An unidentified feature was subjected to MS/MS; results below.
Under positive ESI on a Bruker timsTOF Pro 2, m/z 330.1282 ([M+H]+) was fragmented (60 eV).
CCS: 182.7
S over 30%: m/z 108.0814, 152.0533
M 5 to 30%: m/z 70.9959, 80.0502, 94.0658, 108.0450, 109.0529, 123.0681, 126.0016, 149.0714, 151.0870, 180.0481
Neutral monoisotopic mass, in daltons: 329.1198. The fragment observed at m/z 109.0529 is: C6H7NO+. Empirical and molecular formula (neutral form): C17H19N3O2S. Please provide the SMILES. Cc1cnc2c(c1)N(C(=O)c1sc(CC3CC3)nc1C)CCO2. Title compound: 2-(cyclopropylmethyl)-4-methyl-5-{7-methyl-1H,2H,3H-pyrido[2,3-b][1,4]oxazine-1-carbonyl}-1,3-thiazole.
